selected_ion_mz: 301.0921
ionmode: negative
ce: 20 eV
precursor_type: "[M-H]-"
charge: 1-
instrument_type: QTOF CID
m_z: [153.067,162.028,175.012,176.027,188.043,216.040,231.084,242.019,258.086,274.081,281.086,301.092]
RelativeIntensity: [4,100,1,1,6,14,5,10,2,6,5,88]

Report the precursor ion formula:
C12H12F3N4O2-
Formula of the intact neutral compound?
C12H13F3N4O2
Q: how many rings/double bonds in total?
7
Suggested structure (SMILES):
CC(C)N1C(=O)CC(Nc2ccc(C(F)(F)F)nn2)C1=O
